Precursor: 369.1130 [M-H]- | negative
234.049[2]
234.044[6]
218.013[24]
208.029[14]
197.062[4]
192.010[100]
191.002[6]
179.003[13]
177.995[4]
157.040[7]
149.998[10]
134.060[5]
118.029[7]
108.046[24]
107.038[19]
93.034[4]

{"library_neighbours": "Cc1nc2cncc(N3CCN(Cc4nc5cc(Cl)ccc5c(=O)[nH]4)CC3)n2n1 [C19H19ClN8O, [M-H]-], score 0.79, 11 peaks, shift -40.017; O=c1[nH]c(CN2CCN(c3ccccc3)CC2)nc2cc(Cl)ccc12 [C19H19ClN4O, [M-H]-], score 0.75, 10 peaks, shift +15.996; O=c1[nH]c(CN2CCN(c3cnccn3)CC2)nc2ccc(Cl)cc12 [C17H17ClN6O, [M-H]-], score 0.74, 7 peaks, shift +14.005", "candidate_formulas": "C19H19ClN4O2 (+1.7 ppm), C18H19N4O3P (+2.2 ppm), C15H24ClFO7 (+2.2 ppm), C21H19FO5 (-3.7 ppm), C13H26N2O6S2 (-8.0 ppm); 120 CHNOPSFCl formulas within 10 ppm", "formula": "C19H19ClN4O2", "groups": "phenol; tertiary amine; aniline nitrogen; benzene ring; piperazine; pyrimidine; aryl chloride", "smiles": "O=c1[nH]c(CN2CCN(c3ccccc3O)CC2)nc2cc(Cl)ccc12", "instrument": "Bruker timsTOF Pro 2", "collision_energy": "60 eV", "ccs": "191.9"}
